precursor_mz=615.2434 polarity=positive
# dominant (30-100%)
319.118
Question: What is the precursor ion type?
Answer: [2M+Na]+
Question: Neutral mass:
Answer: 296.1273
Question: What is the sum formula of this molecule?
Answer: C16H16N4O2
Question: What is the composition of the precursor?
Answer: C32H32N8NaO4+
Question: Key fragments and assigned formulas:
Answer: 319.118 C16H16N4NaO2+
Question: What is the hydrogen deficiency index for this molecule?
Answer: 11
Question: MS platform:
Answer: Bruker timsTOF Pro 2
Question: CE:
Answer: 20/40/60 eV combined
Question: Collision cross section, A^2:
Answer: 247.3
